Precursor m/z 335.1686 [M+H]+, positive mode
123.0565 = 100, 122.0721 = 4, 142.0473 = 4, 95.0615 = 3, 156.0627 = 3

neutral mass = 334.1605
formula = C17H20F2N4O
smiles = Cc1[nH]nc(C(=O)N2CCCN(c3ccc(F)c(F)c3)CC2)c1C
name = 1-(3,4-difluorophenyl)-4-(4,5-dimethyl-1H-pyrazole-3-carbonyl)-1,4-diazepane
instrument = Bruker timsTOF Pro 2
collision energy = 60 eV
ccs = 175.9
